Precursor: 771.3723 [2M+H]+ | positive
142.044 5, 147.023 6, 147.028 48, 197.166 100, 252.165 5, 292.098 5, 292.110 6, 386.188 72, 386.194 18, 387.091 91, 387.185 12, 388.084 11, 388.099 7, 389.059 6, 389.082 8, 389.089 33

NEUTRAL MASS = 385.1824
FORMULA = C21H27N3O2S
PRECURSOR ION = C42H55N6O4S2+
SMILES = C(=O)(NCc1csc2ccccc12)N1CCN(C(C)=O)C2(CCCCC2)C1
INSTRUMENT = Bruker timsTOF Pro 2
COLLISION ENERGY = 40 eV
CCS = 274.2
